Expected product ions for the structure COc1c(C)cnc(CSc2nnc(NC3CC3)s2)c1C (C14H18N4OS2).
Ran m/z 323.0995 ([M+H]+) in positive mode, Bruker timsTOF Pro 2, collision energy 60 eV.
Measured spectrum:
77.039=32
91.055=17 <C7H7+>
93.070=15
106.066=8 <C7H8N+>
108.082=12 <C7H10N+>
118.066=8 <C8H8N+>
120.082=18 <C8H10N+>
121.089=11 <C8H11N+>
122.097=7 <C8H12N+>
134.061=5 <C8H8NO+>
136.077=29 <C8H10NO+>
138.038=5 <C7H8NS+>
138.092=5 <C8H12NO+>
148.077=9 <C9H10NO+>
150.092=12 <C9H12NO+>
166.033=100 <C8H8NOS+>
168.029=6
180.048=6 <C9H10NOS+>
181.057=5
182.064=33 <C9H12NOS+>
CCS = 175.0
